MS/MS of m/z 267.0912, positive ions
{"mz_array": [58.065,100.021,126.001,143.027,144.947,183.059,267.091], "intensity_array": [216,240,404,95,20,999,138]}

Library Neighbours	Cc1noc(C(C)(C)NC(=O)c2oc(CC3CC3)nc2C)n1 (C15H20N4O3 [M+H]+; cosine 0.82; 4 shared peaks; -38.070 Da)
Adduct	[M+H]+
Neutral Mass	266.0837
Formula	C11H14N4O2S
Groups	amide, thiazole
Smiles	Cc1nc(C(C)(C)NC(=O)c2scnc2C)no1
Instrument	Orbitrap ID-X
Collision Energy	30% (normalized)
